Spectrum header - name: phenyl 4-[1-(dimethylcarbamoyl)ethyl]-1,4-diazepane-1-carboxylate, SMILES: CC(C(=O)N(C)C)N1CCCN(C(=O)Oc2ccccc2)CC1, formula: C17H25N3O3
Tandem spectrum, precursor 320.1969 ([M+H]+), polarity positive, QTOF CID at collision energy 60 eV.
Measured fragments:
strong (>30%): 77.0387 190.0867
medium (5-30%): 107.0495 91.0544 125.0709 84.0806 121.0650 79.0543
